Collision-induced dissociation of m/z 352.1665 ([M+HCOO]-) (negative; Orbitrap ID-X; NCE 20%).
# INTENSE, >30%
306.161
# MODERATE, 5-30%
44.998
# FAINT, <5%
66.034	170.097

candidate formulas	C19H21N3O (-0.5 ppm), C11H23ClFN7 (-1.5 ppm), C11H25N5O3S (+1.6 ppm), C16H22FN3O2 (-4.3 ppm); 8 CHNOPSFCl formulas within 5 ppm
formula	C19H21N3O
smiles	CC(C)c1cc(C(=O)NCCn2cccc2)c2ccccc2n1
